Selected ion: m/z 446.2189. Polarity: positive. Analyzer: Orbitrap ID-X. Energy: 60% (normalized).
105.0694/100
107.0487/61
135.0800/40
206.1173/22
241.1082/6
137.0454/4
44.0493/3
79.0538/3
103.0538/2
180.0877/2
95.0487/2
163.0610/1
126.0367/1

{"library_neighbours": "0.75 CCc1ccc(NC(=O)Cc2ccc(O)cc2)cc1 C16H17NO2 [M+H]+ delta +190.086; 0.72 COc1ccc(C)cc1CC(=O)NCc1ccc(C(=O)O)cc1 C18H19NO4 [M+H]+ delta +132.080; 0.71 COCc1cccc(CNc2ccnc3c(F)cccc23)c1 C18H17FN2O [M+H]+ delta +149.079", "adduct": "[M+H]+", "neutral_mass": "445.2114", "candidate_formulas": "C16H29FN9O3P (+0.3 ppm), C25H27N5O3 (+0.5 ppm), C20H30F3N5OS (-1.6 ppm), C14H29F2N7O7 (+4.4 ppm); 62 CHNOPSFCl formulas within 5 ppm", "formula": "C25H27N5O3", "smiles": "CCOc1ccc(CC(=O)NCCn2ncc3c(=O)n(Cc4ccccc4C)cnc32)cc1"}
